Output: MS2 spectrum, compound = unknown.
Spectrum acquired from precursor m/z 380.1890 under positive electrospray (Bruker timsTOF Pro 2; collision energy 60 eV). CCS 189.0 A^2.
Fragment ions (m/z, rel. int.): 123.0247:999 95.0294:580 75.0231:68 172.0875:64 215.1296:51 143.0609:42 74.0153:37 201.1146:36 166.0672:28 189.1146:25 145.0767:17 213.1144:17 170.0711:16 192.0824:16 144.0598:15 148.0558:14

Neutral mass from [M+H]+: 380.1890 - 1.0073 = 379.1817 Da.
Taking C21H22FN5O from the 61 candidates at 10 ppm (+2.3 ppm error, RDBE 13).
With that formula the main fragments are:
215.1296 C12H15N4+, loss of C9H8FNO
143.0609 C9H7N2+, loss of C12H16FN3O
123.0247 C7H4FO+, loss of C14H19N5
95.0294 C6H4F+, loss of C15H19N5O
75.0231 C6H3+, loss of C15H20FN5O
Portions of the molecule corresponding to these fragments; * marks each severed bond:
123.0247 *C(=O)c1ccc(F)cc1
95.0294 *c1ccc(F)cc1
75.0231 *c1ccc(*)cc1
Name: 2-[4-(4-fluorobenzoyl)piperazin-1-yl]-N,N-dimethylquinazolin-4-amine; Formula: C21H22FN5O; SMILES: CN(C)c1nc(N2CCN(C(=O)c3ccc(F)cc3)CC2)nc2ccccc12
